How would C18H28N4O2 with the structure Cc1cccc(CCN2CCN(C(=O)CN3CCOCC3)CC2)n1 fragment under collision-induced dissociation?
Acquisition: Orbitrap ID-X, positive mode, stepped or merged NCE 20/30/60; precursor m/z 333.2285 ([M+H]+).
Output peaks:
56.0492[52] <C3H6N+>
70.0648[74] <C4H8N+>
72.0804[30] <C4H10N+>
98.0597[675] <C5H8NO+>
100.0755[1000] <C5H10NO+>
218.1654[34] <C13H20N3+>
226.1552[444] <C11H20N3O2+>
333.2286[573] <C18H29N4O2+>
